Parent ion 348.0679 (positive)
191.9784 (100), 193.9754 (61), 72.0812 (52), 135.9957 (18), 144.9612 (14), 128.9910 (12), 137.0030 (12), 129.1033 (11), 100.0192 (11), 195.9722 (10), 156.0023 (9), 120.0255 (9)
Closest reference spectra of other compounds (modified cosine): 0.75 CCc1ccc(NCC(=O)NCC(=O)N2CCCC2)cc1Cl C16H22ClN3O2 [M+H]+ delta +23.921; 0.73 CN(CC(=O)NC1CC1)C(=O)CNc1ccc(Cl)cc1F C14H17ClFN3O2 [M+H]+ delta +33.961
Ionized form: [M+H]+
Which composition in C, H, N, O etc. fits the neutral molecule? C14H16Cl2FN3O2
Exercise: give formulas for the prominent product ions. 191.9784 C7H5Cl2FN+; 144.9612 C6H3Cl2+; 72.0812 C4H10N+
Common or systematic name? 2-[(2,4-dichloro-6-fluorophenyl)amino]-N-[2-oxo-2-(pyrrolidin-1-yl)ethyl]acetamide
Compound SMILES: O=C(CNc1c(F)cc(Cl)cc1Cl)NCC(=O)N1CCCC1
Instrument: Bruker timsTOF Pro 2
Which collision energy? 60 eV
CCS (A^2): 180.0
